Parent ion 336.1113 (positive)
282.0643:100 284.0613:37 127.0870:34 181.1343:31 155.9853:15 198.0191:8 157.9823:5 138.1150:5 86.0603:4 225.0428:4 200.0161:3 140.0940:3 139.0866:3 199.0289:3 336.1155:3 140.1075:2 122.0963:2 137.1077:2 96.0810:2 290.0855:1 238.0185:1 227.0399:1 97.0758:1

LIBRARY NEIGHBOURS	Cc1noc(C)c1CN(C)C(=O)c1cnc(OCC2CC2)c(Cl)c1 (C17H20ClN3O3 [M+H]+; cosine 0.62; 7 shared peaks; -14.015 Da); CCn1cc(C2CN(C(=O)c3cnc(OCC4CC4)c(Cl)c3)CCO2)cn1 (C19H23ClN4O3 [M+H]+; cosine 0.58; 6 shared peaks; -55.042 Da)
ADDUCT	[M+H]+
FORMULA	C16H18ClN3O3
FRAGMENTS	282.0643 C12H13ClN3O3+; 155.9853 C6H3ClNO2+; 127.0870 C6H11N2O+
RDBE	9
SMILES	Cc1noc(C)c1N(C)C(=O)c1cnc(OCC2CC2)c(Cl)c1
NAME	5-chloro-6-(cyclopropylmethoxy)-N-(3,5-dimethyl-1,2-oxazol-4-yl)-N-methylpyridine-3-carboxamide
INSTRUMENT	Bruker timsTOF Pro 2
COLLISION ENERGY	20 eV
CCS	175.6
